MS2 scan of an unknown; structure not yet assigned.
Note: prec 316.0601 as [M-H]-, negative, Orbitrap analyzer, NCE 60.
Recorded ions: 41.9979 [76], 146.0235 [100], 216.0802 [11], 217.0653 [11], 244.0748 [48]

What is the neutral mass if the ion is [M-H]-? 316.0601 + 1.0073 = 317.0674 Da.
Tolerance 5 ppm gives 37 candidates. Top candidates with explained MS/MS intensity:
C9H9F2N7O4 -3.3 ppm, 96%
C19H11NO4 -4.5 ppm, 96%
C10H13FN5O4P -4.9 ppm, 96%
Coverage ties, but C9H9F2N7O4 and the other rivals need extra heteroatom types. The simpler C19H11NO4 is right (-4.5 ppm; RDBE 15).
Product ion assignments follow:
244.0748 C17H10NO-, loss of C2O3
216.0802 C16H10N-, loss of C3O4
146.0235 C8H4NO2-, loss of C11H6O2
41.9979 CNO-, loss of C18H10O3; cyanate
Cleavage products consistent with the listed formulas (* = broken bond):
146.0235 *N1C(=O)c2ccccc2C1=O
Formula C19H11NO4 - structure O=C(O)c1cc2ccccc2cc1N1C(=O)c2ccccc2C1=O.
